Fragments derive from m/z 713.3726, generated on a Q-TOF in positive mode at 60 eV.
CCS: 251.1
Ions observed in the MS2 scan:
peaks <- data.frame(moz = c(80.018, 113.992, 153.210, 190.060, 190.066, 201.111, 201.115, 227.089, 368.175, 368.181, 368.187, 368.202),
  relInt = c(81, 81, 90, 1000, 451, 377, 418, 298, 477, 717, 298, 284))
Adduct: [2M+Na]+
What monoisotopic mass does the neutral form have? 345.1913
Report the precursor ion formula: C32H46N14NaO4+
Fragment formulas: 368.181 C16H23N7NaO2+, 201.115 C11H13N4+, 201.111 C9H14N4Na+, 190.060 C9H8N3O2+
What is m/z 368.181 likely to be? C16H23N7NaO2+
Formula: C16H23N7O2
Structure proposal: COCCn1cc(NC(=O)NC2CCCN(c3ncccn3)C2)cn1
